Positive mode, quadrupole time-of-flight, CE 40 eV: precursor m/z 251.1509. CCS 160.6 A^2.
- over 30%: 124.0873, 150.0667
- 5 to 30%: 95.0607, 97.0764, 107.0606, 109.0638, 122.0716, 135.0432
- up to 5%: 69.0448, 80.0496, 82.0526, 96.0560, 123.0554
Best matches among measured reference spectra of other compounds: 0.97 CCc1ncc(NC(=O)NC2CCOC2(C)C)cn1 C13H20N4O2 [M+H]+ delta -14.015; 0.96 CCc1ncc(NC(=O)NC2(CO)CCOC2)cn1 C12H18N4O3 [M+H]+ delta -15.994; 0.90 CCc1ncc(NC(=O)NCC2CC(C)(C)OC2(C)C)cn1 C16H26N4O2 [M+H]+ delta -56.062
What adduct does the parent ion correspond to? [M+H]+
What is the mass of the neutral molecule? 250.1430
Write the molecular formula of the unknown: C12H18N4O2
Identify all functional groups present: alcohol, urea, pyrimidine
Please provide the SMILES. CCc1ncc(NC(=O)NC2(CO)CCC2)cn1
